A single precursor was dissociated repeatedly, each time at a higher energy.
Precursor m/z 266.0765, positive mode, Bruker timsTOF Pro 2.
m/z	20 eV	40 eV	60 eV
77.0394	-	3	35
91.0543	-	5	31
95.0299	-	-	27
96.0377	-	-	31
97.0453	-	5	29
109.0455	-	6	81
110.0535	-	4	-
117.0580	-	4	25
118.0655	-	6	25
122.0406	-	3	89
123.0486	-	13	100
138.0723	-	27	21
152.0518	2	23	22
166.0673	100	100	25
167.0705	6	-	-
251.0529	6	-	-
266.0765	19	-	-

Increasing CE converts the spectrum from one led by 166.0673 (C9H9FNO+) to one led by 123.0486 (C7H6FN+).
What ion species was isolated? [M+H]+. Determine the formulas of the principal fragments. 166.0673 C9H9FNO+; 138.0723 C8H9FN+; 123.0486 C7H6FN+; 122.0406 C7H5FN+; 118.0655 C8H8N+; 109.0455 C7H6F+; 97.0453 C6H6F+; 96.0377 C6H5F+. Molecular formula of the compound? C12H12FN3OS. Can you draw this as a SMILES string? CN(C)c1ccc(C(=O)Nc2nccs2)cc1F.
